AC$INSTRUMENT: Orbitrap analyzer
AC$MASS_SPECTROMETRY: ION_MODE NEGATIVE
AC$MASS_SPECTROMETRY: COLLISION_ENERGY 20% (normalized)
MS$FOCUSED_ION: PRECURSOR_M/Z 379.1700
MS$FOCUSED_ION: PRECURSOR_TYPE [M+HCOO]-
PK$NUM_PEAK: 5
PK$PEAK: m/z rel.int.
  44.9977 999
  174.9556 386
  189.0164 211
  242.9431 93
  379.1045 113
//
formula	C18H26N2O2S
precursor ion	C19H27N2O4S-
